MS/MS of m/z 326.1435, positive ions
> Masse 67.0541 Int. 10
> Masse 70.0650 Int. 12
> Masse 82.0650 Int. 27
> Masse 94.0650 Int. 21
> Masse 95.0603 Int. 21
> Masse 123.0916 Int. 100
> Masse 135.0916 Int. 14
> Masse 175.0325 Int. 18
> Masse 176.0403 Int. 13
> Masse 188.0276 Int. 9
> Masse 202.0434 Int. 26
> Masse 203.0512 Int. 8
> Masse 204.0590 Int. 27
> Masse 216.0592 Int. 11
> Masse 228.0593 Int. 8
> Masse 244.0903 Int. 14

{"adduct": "[M+H]+", "neutral_mass": "325.1361", "candidate_formulas": "C17H19N5S (+0.3 ppm), C18H25Cl2N (-0.6 ppm), C16H21ClFN3O (+1.6 ppm); 17 CHNOPSFCl formulas within 5 ppm", "formula": "C17H19N5S", "smiles": "Cc1nccn1CC1CN(c2ncnc3sc4c(c23)CCC4)C1", "instrument": "Orbitrap ID-X", "collision_energy": "NCE 60"}
